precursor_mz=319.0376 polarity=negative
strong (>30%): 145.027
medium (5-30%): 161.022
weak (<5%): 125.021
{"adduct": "[M-H]-", "neutral_mass": "320.0442", "candidate_formulas": "C12H11F3N2O3S (+2.0 ppm), C17H8N2O5 (+4.9 ppm), C9H18ClFN2O3S2 (+5.4 ppm), C18H9FN2OS (+9.1 ppm); 94 CHNOPSFCl formulas within 10 ppm", "formula": "C12H11F3N2O3S", "fragments": "145.027 C7H4F3-", "groups": "sulfonamide, benzene ring, trifluoromethyl", "smiles": "Cc1noc(C)c1NS(=O)(=O)c1ccc(C(F)(F)F)cc1", "instrument": "Bruker timsTOF Pro 2", "collision_energy": "60 eV", "ccs": "160.6"}
